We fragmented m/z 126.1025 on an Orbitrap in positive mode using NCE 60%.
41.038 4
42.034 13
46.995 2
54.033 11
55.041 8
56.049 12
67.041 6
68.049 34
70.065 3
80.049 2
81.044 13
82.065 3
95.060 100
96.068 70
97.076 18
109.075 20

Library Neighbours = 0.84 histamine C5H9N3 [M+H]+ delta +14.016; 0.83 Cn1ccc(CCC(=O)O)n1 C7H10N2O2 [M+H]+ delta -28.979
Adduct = [M+H]+
Candidate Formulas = C6H11N3 (-0.6 ppm)
Formula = C6H11N3
Neutral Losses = H3N (ammonia) to 109.075
Groups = primary amine, imidazole
Name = 3-Methylhistamine
Smiles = Cn1cncc1CCN
